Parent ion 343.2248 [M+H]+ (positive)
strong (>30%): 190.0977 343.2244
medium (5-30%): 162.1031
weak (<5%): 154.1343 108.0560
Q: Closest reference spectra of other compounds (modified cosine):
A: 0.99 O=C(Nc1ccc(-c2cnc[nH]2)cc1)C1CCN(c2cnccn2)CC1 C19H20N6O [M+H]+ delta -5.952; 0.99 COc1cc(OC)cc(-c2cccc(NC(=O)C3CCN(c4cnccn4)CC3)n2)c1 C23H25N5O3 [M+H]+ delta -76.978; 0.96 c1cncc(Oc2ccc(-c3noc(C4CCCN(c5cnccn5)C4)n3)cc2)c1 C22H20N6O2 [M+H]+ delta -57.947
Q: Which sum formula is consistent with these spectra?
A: C18H26N6O
Q: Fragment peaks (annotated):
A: 190.0977 C10H12N3O+, 162.1031 C9H12N3+, 154.1343 C8H16N3+
Q: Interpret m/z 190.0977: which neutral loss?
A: C8H15N3
Q: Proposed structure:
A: CC(C)(C)Cc1cc(NC(=O)C2CCN(c3cnccn3)CC2)[nH]n1
Q: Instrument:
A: Bruker timsTOF Pro 2
Q: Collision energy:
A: 20 eV
Q: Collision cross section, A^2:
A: 190.8
